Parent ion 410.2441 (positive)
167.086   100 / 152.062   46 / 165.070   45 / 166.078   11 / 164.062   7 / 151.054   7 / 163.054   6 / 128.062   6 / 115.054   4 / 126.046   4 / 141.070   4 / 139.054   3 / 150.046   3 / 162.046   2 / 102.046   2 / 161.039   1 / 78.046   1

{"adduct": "[M+H]+", "formula": "C24H31N3O3", "fragments": "167.086 C13H11+; 166.078 C13H10+; 165.070 C13H9+; 164.062 C13H8+; 163.054 C13H7+; 128.062 C10H8+; 126.046 C10H6+; 115.054 C9H7+", "smiles": "CCC(C)C(NC(=O)N1CCN(C(c2ccccc2)c2ccccc2)CC1)C(=O)O", "instrument": "Orbitrap ID-X, MSn scans merged into one pseudo-MS2", "collision_energy": "stepped or merged NCE 15/20/40/60"}
